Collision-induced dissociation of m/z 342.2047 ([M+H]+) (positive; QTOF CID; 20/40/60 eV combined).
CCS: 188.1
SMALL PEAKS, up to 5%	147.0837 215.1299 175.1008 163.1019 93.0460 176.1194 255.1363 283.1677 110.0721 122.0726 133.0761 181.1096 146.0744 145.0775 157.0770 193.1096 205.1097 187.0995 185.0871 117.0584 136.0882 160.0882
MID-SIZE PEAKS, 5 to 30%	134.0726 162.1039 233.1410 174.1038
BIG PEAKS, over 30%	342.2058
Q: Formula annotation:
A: C17H23N7O
Q: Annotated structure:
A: CNC(=O)c1nc(C)c(C)c(N2CCC(Nc3ncc(C)cn3)C2)n1
Q: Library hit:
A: N,4,5-trimethyl-6-[(3R)-3-[(5-methylpyrimidin-2-yl)amino]pyrrolidin-1-yl]pyrimidine-2-carboxamide
